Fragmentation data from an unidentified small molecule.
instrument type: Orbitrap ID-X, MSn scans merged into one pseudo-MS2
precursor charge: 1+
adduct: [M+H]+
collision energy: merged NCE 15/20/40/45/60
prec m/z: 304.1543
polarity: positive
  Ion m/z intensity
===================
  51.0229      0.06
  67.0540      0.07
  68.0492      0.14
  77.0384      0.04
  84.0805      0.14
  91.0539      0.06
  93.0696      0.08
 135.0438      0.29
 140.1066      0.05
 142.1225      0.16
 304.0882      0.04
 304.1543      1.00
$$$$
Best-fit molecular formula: C17H21NO4
Identify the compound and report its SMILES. c1c(CC(=O)N2C3CCC2CC(OC)C3)ccc2c1OCO2
